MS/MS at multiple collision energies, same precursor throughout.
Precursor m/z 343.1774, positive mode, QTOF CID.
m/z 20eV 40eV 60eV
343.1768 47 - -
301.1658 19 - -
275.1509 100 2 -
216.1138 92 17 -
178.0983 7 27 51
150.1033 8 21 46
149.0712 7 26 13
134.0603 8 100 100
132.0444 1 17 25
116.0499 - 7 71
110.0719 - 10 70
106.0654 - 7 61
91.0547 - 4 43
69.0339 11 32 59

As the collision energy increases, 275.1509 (C14H19N4O2+) gives way to 134.0603 (C8H8NO+) as the dominant ion.
Which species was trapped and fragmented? [M+H]+. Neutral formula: C18H22N4O3. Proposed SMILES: C1(C(=O)N(C)c2ccccc2-c2nc(C(C)(C)NC(C)=O)no2)CC1.
